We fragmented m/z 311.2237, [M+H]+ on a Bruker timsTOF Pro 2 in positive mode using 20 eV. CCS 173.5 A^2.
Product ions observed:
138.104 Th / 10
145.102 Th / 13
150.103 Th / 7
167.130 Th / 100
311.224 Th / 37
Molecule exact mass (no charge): 310.2157
Formulas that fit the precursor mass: C19H26N4 (+2.2 ppm), C9H24F2N10 (+3.5 ppm), C13H28F2N4O2 (-5.2 ppm), C16H30N4S (-8.7 ppm); 14 CHNOPSFCl formulas within 10 ppm
Provide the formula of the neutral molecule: C19H26N4
Elemental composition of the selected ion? C19H27N4+
Top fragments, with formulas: 167.130 C8H15N4+, 150.103 C8H12N3+, 145.102 C11H13+, 138.104 C7H12N3+
How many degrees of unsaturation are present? 9
Which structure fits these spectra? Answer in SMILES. c1ccc2c(c1)CCCCC2NCc1nnc2n1CCCCC2
Any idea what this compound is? N-({5H,6H,7H,8H,9H-[1,2,4]triazolo[4,3-a]azepin-3-yl}methyl)-6,7,8,9-tetrahydro-5H-benzo[7]annulen-5-amine
